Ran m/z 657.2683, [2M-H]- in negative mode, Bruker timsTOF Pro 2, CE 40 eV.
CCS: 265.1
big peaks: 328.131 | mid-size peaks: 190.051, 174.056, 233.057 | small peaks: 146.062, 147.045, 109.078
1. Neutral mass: 329.1376
2. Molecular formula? C17H19N3O4
3. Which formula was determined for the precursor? C34H37N6O8-
4. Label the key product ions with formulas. 328.131 C17H18N3O4-; 190.051 C10H8NO3-; 174.056 C10H8NO2-; 147.045 C9H7O2-; 146.062 C9H8NO-
5. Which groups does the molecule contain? carboxylic acid; amide; benzene ring
6. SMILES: O=C(CCc1nc(C2CCCC2)no1)Nc1ccc(C(=O)O)cc1
